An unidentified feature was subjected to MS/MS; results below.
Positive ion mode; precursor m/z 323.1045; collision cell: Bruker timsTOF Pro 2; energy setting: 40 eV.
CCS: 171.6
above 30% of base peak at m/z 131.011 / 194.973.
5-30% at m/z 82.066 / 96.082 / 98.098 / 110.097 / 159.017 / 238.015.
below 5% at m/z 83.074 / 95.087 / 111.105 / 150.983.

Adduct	[M+H]+
Neutral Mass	322.0963
Precursor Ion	C13H18F3N2O2S+
Fragments	238.015 C8H7F3NO2S+, 194.973 C6H2F3O2S+, 150.983 C5H2F3S+, 131.011 C6H2F3+, 110.097 C7H12N+, 98.098 C6H12N+, 96.082 C6H10N+, 82.066 C5H8N+
Formula	C13H17F3N2O2S
Groups	primary amine, sulfonamide, benzene ring, piperidine, aryl fluoride
Smiles	CC1CCCN(S(=O)(=O)c2cc(F)c(F)c(F)c2)C1CN
